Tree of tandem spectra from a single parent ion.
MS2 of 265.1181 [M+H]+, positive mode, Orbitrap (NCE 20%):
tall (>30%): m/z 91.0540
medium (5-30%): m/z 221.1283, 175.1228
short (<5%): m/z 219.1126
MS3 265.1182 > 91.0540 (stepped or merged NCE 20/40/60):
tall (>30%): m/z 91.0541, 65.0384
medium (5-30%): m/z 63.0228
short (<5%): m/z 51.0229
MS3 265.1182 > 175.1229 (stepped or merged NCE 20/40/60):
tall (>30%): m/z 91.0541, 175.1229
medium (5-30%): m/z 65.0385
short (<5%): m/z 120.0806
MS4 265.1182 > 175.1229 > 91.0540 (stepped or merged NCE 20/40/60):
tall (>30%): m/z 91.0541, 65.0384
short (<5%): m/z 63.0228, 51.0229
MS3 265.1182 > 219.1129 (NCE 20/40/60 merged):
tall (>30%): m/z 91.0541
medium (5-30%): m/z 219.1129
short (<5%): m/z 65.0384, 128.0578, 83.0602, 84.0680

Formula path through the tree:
C13H17N2O4+ -(C6H10N2O4)-> C7H7+
C13H17N2O4+ -(C2H2O4)-> C11H15N2+ -(C4H8N2)-> C7H7+
C13H17N2O4+ -(CH2O2)-> C12H15N2O2+
formula: C13H16N2O4
smiles: O=C(O)C1CN(C(=O)OCc2ccccc2)CCN1
